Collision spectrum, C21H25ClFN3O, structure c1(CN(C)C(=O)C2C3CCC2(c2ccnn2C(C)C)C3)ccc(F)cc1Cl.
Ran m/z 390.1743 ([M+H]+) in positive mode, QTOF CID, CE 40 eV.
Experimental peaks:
+ (<5%)	81.046,106.066,119.062,275.075
++ (5-30%)	143.007,147.093,174.049
+++ (>30%)	133.077,175.089
CCS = 191.2
